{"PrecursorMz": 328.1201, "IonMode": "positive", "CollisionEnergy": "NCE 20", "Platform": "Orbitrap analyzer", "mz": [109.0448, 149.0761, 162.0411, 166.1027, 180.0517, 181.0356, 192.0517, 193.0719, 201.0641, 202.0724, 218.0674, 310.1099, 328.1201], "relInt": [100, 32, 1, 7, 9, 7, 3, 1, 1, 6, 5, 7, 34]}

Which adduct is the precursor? [M+H]+. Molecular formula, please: C16H14FN5O2. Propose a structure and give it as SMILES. O=C(c1[nH]nc2nc[nH]c(=O)c12)N(Cc1ccccc1F)C1CC1.
